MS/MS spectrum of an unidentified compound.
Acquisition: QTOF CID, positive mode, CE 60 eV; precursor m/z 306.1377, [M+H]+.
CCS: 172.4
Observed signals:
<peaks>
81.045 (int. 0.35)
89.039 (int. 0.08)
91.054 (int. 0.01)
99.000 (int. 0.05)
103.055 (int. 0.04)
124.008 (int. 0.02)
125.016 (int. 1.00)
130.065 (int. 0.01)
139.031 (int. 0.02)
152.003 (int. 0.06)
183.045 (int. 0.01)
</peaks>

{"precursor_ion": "C16H21ClN3O+", "diagnostic_ions": "125.016 = chlorobenzyl", "formula": "C16H20ClN3O", "smiles": "CC(C)C(C(=O)N(C)Cc1c[nH]cn1)c1cccc(Cl)c1"}
